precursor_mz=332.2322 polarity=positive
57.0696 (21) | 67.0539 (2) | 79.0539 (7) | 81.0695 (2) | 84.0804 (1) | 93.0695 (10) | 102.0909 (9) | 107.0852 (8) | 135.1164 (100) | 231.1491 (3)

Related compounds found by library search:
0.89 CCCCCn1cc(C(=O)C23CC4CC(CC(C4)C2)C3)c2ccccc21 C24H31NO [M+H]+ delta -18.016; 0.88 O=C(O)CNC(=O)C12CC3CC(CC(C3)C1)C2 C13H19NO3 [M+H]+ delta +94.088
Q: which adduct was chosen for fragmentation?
[M+H]+
Neutral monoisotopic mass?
331.2260
Neutral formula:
C19H29N3O2
Which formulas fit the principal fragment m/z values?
135.1164 C10H15+; 107.0852 C8H11+; 102.0909 C5H12NO+; 93.0695 C7H9+; 57.0696 C4H9+
Loss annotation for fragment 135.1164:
C9H15N3O2
Structure, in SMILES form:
CC(C)(C)C(=O)NCCc1nc(C23CC4CC(CC(C4)C2)C3)no1
Instrument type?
Orbitrap ID-X
Energy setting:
NCE 60%
